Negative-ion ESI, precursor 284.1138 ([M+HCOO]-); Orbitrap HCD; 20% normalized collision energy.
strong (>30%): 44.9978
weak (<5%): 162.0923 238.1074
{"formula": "C12H17NO4", "rdbe": "5", "class": "Pyranones and derivatives", "groups": "amide; methoxy", "smiles": "COc1cc(C(NC(C)=O)C(C)C)oc(=O)c1", "name": "Campyrone C", "reported_from": "Aspergillus niger"}
